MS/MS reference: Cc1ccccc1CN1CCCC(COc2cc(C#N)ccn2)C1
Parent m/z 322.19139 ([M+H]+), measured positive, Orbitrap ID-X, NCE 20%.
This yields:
mz:322.19193 int:1000 C20H24N3O+ | mz:105.06978 int:898 C8H9+ | mz:202.15916 int:812 C14H20N+ | mz:98.09629 int:66 C6H12N+ | mz:91.05378 int:54 C7H7+ | mz:131.08524 int:27 C10H11+ | mz:96.08072 int:26 C6H10N+
